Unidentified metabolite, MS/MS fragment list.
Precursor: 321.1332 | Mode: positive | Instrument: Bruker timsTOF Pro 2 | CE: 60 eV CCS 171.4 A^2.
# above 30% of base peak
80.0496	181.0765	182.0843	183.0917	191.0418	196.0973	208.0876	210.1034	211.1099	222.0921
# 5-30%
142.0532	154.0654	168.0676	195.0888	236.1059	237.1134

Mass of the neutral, [M+H]+ basis: 321.1332 - 1.0073 = 320.1259 Da
10 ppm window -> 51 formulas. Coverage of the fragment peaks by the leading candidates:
C11H13FN10O +0.4 ppm, 97%
C11H21N4O5P +3.0 ppm, 97%
C16H15F3N4 +3.3 ppm, 97%
Equal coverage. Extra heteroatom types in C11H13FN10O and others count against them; C16H15F3N4 stands (+3.3 ppm, RDBE 10).
Explained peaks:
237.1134 C14H13N4+, loss of C2H3F3
236.1059 C14H12N4+, loss of C2H4F3
210.1034 C13H12N3+, loss of C3H4F3N
208.0876 C13H10N3+, loss of C3H6F3N
Fragmentation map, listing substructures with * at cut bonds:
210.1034 *c1nn2c(*)cc(C)nc2c1-c1ccccc1
208.0876 *c1nn2c(*)cc(C)nc2c1-c1ccccc1
Match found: C16H15F3N4 / Cc1cc(N(C)C)n2nc(C(F)(F)F)c(-c3ccccc3)c2n1
